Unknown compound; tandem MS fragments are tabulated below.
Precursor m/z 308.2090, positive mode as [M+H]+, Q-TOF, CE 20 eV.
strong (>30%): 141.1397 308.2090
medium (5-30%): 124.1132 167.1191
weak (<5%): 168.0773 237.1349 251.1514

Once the [M+H]+ adduct is accounted for, M = 308.2090 - 1.0073 = 307.2017 Da.
With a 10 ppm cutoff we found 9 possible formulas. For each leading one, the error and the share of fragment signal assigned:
C12H26FN5O3 -0.8 ppm, 95%
C15H25N5O2 +2.9 ppm, 100%
C10H26ClN9 +5.7 ppm, 93%
Formula C15H25N5O2 matches the most product ion signal (+2.9 ppm, 6 rings plus double bonds).
Explained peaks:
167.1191 C9H15N2O+, loss of C6H11N3O
141.1397 C8H17N2+, loss of C7H9N3O2
124.1132 C8H14N+, loss of C7H12N4O2
It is 1-(1-cyclopropyl-4-methylpyrrolidin-3-yl)-3-[1-(2-methoxyethyl)-1H-pyrazol-4-yl]urea, C15H25N5O2; SMILES string COCCn1cc(NC(=O)NC2CN(C3CC3)CC2C)cn1.
